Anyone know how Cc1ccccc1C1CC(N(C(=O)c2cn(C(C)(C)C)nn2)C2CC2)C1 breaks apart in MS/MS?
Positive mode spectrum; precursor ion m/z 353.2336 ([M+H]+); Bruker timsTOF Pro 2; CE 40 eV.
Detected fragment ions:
80.0505 (3), 91.0557 (11), 97.0769 (3), 103.0551 (3), 105.0709 (38), 115.0550 (5), 117.0710 (27), 128.0631 (5), 129.0711 (8), 130.0786 (39), 143.0865 (13), 145.1022 (100)
